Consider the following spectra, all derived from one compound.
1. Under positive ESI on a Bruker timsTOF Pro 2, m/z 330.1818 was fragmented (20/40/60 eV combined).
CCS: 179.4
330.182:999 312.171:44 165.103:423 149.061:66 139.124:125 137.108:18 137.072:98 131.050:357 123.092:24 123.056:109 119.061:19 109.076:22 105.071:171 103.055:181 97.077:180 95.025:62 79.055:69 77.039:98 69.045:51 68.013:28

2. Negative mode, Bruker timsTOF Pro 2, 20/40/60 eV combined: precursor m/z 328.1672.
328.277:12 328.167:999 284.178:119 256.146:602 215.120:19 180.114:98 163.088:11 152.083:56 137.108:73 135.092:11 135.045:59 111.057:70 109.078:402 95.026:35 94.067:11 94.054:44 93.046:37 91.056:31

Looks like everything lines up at 329.1745 from 330.1818 as [M+H]+; 329.1745 from 328.1672 as [M-H]- neutral.
formula	C18H23N3O3
fragments	from the [M-H]- precursor, 284.178 C17H22N3O-; 256.146 C15H18N3O-; 180.114 C9H14N3O-; 137.108 C8H13N2-; 109.078 C6H9N2-
smiles	CCn1cc(C(=O)NCCc2ccc(C(=O)O)cc2)c(C(C)C)n1
